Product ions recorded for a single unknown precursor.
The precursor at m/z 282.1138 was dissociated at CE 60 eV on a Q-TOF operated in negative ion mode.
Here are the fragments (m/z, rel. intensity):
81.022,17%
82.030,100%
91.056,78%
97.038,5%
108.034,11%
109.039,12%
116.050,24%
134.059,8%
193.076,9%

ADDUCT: [M-H]-
FORMULA: C17H17NO3
SMILES: Cc1ccccc1C(=O)NCCc1cccc(C(=O)O)c1
NAME: 3-{2-[(2-methylphenyl)formamido]ethyl}benzoic acid
